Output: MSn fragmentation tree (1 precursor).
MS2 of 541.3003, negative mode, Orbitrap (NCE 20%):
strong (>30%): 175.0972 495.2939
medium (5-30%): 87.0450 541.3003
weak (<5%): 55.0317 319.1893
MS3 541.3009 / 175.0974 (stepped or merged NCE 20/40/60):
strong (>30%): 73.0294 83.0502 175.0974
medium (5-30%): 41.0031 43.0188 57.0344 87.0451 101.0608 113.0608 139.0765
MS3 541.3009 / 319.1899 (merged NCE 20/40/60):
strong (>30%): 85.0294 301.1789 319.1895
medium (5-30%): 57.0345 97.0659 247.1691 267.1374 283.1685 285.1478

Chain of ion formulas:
C28H45O10-, minus C20H30O6 gives C8H15O4-
C28H45O10-, minus C9H18O6 gives C19H27O4-
Question: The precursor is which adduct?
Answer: [M+HCOO]-
Question: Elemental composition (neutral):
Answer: C27H44O8
Question: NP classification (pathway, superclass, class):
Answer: Terpenoids / Steroids / Ecdysteroids
Question: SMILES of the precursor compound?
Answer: CC(O)(CO)CCC(O)C(C)(O)C1CCC2(O)C3=CC(=O)C4CC(O)C(O)CC4(C)C3CCC12C
